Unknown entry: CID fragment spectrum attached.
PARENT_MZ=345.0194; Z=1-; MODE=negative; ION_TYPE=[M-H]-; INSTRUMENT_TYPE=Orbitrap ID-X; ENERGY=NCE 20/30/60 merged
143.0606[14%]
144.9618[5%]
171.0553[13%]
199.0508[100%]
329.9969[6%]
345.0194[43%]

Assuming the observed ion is [M-H]-, M is 345.0194 + 1.0073 = 346.0267 Da.
Even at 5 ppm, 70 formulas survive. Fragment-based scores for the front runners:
C9H16Cl2N4O4S -0.7 ppm, 100%
C7H10Cl2F2N8O2 -1.5 ppm, 100%
C16H12ClN2O3P -2.1 ppm, 100%
C17H12Cl2N2O2 -2.6 ppm, 100%
C8H14Cl2FN6O2P -2.9 ppm, 100%
Result: C17H12Cl2N2O2 (-2.6 ppm, RDBE 12). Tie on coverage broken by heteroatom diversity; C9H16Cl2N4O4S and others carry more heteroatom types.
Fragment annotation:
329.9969 C16H8Cl2N2O2-, loss of a methyl radical (CH3)
199.0508 C11H7N2O2-, loss of C6H4Cl2
171.0553 C10H7N2O-, loss of C7H4Cl2O
144.9618 C6H3Cl2-, loss of C11H8N2O2
143.0606 C9H7N2-, loss of C8H4Cl2O2
This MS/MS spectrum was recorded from c1(OCC(=O)c2ccc(Cl)c(Cl)c2)nc2ccccc2nc1C, which has the formula C17H12Cl2N2O2.
